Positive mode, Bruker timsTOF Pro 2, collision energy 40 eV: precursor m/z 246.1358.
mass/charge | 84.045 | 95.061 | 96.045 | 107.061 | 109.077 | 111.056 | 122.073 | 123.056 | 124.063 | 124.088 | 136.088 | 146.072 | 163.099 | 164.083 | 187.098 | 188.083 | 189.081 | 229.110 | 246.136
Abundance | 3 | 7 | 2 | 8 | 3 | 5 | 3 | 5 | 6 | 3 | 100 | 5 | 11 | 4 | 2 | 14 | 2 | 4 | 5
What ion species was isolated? [M+H]+. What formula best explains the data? C12H15N5O. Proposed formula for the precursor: C12H16N5O+. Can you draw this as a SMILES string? Cc1cc(NCc2nc(C)cc(=O)[nH]2)nc(C)n1. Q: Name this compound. 2-{[(2,6-dimethylpyrimidin-4-yl)amino]methyl}-6-methyl-3,4-dihydropyrimidin-4-one.
